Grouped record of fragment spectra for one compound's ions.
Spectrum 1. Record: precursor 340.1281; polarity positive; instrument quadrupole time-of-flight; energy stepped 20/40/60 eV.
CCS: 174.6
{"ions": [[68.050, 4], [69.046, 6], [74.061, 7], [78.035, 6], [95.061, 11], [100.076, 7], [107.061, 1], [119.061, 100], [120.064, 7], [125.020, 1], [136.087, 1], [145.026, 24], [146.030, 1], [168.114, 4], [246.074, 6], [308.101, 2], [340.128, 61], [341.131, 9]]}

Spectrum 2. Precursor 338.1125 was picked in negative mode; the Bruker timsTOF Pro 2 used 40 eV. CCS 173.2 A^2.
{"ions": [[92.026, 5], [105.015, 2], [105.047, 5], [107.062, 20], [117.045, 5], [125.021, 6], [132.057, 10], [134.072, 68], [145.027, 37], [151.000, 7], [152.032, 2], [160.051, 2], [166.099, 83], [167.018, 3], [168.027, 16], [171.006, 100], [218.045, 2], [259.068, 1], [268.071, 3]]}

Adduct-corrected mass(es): 339.1208 from 340.1281 as [M+H]+; 339.1198 from 338.1125 as [M-H]-.
Q: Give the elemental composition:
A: C16H16F3N3O2
Q: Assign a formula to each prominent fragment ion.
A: from the [M+H]+ precursor, 145.026 C7H4F3+; 119.061 C7H7N2+; 100.076 C5H10NO+; 74.061 C3H8NO+; 69.046 C3H5N2+
Q: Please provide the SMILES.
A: COC1CC(c2ncc[nH]2)N(C(=O)Cc2cc(F)c(F)cc2F)C1
